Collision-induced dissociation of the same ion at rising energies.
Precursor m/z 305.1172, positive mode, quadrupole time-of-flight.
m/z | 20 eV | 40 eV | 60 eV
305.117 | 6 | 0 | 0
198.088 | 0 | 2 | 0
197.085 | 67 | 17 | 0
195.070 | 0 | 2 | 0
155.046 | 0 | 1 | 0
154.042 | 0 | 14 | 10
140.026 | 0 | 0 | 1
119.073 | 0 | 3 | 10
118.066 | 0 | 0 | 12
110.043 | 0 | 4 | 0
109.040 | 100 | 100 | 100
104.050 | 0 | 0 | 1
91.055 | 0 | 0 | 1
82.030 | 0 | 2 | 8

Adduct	[M+H]+
Fragments	197.085 C10H14ClN2+; 154.042 C8H9ClN+; 118.066 C8H8N+; 109.040 C5H5N2O+
Formula	C15H17ClN4O
Smiles	Cc1[nH]ncc1C(=O)N1CCN(c2cccc(Cl)c2)CC1
